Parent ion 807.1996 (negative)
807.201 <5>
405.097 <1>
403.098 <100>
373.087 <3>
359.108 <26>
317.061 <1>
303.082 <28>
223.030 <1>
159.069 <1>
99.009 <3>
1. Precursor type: [2M-H]-
2. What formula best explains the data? C19H20N2O6S
3. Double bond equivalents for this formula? 11
4. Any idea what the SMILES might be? CCOc1cccc(NS(=O)(=O)c2ccc(N3CC(C(=O)O)CC3=O)cc2)c1
5. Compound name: 1-{4-[(3-ethoxyphenyl)sulfamoyl]phenyl}-5-oxopyrrolidine-3-carboxylic acid
6. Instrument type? Bruker timsTOF Pro 2
7. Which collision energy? stepped 20/40/60 eV
8. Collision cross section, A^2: 259.8
